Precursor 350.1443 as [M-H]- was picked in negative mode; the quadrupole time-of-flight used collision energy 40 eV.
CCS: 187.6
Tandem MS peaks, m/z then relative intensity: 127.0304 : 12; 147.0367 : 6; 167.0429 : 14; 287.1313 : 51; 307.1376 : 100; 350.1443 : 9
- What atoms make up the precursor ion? C16H18F2N5O2-
- Identify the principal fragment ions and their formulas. 307.1376 C15H17F2N4O-; 287.1313 C15H16FN4O-; 167.0429 C8H5F2N2-; 147.0367 C8H4FN2-; 127.0304 C8H3N2-
- Deduce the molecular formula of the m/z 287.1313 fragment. C15H16FN4O-
- Which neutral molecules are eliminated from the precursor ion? CHNO (isocyanic acid) to 307.1376
- Neutral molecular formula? C16H19F2N5O2
- Unsaturation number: 9
- Which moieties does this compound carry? amide; urea; benzene ring; piperidine; imidazole
- Write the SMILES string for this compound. c1c(C(=O)NCC2CCCN(C(N)=O)C2)ccc2[nH]c(C(F)F)nc12
